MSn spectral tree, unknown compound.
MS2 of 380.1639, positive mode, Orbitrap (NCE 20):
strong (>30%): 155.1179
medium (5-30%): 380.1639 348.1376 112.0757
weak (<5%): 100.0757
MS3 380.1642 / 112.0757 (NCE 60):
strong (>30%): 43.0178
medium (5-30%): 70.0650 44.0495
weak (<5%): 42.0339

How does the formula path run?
C18H26N3O4S+, minus C12H16N2O3S gives C6H10NO+
What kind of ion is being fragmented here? [M+H]+. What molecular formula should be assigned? C18H25N3O4S. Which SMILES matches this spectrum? COC(=O)c1c(NC(=O)CN2CCCN(C(C)=O)CC2)sc2c1CCC2.
